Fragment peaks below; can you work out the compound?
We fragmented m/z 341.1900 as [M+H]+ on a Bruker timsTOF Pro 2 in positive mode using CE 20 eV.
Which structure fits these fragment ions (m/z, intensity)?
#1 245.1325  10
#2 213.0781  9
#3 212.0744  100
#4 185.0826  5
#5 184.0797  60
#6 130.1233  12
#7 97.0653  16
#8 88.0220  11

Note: [M+H]+ assumed; M = 341.1900 - 1.0073 = 340.1827 Da.
Accurate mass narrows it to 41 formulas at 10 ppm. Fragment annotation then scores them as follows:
C15H22F2N6O +1.2 ppm, 89%
C17H28N2O3S +1.9 ppm, 94%
C14H26F2N2O5 +5.1 ppm, 91%
C13H24N8OS +9.8 ppm, 94%
The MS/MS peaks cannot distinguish C17H28N2O3S from C13H24N8OS. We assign C17H28N2O3S (+1.9 ppm error, RDBE 5).
So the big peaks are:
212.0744 C10H14NO2S+, loss of C7H15NO
184.0797 C9H14NOS+, loss of C8H15NO2
130.1233 C7H16NO+, loss of C10H13NO2S
97.0653 C6H9O+, loss of C11H20N2O2S
88.0220 C3H6NS+, loss of C14H23NO3
Candidate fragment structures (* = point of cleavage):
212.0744 *C(=O)C1CSCN1C(=O)C1CCCC1
184.0797 *C1CSCN1C(=O)C1CCCC1
130.1233 *N1CCC(OCC)CC1
97.0653 *C(=O)C1CCCC1
Hence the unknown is CCOC1CCN(C(=O)C2CSCN2C(=O)C2CCCC2)CC1, corresponding to C17H28N2O3S.
